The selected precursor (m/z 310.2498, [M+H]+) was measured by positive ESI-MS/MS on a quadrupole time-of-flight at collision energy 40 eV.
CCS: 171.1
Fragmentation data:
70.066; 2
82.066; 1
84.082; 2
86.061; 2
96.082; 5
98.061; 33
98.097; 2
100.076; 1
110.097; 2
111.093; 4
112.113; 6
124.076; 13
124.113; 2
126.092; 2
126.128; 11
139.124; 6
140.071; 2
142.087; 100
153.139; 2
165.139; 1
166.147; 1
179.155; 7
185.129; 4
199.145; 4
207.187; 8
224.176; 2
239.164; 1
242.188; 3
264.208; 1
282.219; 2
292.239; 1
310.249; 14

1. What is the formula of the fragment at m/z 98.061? C5H8NO+
2. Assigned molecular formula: C17H31N3O2
3. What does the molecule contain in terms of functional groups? lactam; alcohol; tertiary amine
4. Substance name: 1-[3-(4-cyclopentyl-1,4-diazepan-1-yl)-2-hydroxypropyl]pyrrolidin-2-one
5. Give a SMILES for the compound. C1CN(CC(O)CN2CCCC2=O)CCN(C2CCCC2)C1
